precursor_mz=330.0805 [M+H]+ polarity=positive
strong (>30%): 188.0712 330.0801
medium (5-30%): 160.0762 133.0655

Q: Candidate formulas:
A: C10H21ClN3O3PS (+0.7 ppm), C13H14F2N3O3P (-2.6 ppm), C17H15NO4S (+3.2 ppm); 74 CHNOPSFCl formulas within 10 ppm
Q: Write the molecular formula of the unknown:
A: C17H15NO4S
Q: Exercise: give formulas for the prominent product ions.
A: 188.0712 C11H10NO2+, 160.0762 C10H10NO+
Q: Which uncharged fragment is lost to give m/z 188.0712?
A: C6H6O2S
Q: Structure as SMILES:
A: COc1ccc(-c2nc(CS(=O)(=O)c3ccccc3)co2)cc1
Q: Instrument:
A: Bruker timsTOF Pro 2
Q: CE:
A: 20 eV
